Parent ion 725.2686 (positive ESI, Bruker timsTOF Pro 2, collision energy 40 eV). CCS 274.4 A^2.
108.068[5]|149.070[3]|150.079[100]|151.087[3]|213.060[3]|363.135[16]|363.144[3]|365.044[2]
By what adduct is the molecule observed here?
[2M+H]+
Which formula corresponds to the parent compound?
C18H22N2O4S
Assign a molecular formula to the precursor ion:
C36H45N4O8S2+
Predicted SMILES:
COc1ccc(C(C)C)cc1S(=O)(=O)Nc1ccc(NC(C)=O)cc1
